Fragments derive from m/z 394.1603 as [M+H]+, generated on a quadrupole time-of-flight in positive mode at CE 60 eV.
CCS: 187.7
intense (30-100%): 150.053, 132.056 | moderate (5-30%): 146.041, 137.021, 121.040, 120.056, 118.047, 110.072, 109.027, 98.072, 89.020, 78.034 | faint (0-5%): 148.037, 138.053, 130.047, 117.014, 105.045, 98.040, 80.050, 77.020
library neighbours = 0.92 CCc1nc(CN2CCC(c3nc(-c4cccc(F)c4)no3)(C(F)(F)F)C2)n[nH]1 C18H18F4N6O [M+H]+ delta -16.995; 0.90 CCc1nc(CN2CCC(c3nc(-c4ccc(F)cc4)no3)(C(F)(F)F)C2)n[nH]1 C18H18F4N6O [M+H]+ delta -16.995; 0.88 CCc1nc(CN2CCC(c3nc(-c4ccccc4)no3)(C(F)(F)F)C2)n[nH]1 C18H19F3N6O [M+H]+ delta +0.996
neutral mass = 393.1525
formula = C17H18F3N7O
fragments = 120.056 C6H6N3+; 110.072 C5H8N3+; 109.027 C4H4F3+; 89.020 C4H3F2+; 78.034 C5H4N+
smiles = CCc1nc(CN2CCC(c3nc(-c4ccncc4)no3)(C(F)(F)F)C2)n[nH]1
